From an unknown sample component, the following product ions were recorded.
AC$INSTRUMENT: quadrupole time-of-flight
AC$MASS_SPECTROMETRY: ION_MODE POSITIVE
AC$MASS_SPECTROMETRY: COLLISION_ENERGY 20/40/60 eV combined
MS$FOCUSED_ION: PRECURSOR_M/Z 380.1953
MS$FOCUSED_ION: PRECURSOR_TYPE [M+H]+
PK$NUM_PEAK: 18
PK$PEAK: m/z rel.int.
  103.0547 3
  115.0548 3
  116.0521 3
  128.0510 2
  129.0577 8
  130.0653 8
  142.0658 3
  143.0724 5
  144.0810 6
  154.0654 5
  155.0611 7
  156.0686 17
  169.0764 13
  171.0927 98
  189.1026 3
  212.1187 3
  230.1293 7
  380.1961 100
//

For [M+H]+ the neutral molecule weighs 380.1953 - 1.0073 = 379.1880.
formula_candidates=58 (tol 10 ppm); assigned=C20H24F3N3O; error=+2.3 ppm; rdbe=9
Assign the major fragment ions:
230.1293 C13H16N3O+, loss of C7H9F3
169.0764 C11H9N2+, loss of C9H16F3NO
156.0686 C10H8N2+, loss of C10H17F3NO
154.0654 C11H8N+, loss of C9H17F3N2O
130.0653 C9H8N+, loss of C11H17F3N2O
129.0577 C9H7N+, loss of C11H18F3N2O
Candidate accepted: CN(C)c1cc(C(=O)N(C)C2CCCCC2C(F)(F)F)nc2ccccc12, C20H24F3N3O.
